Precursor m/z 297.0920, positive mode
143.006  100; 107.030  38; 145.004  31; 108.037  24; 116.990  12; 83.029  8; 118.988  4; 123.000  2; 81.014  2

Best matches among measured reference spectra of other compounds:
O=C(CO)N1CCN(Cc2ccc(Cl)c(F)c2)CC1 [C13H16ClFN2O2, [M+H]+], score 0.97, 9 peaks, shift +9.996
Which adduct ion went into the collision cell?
[M+H]+
MolecularFormula:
C13H14ClFN4O
Structure, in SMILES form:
CCCc1nc(C(N)=O)nn1Cc1ccc(Cl)cc1F
Instrument:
Bruker timsTOF Pro 2
CE:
60 eV
Collision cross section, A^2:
167.2
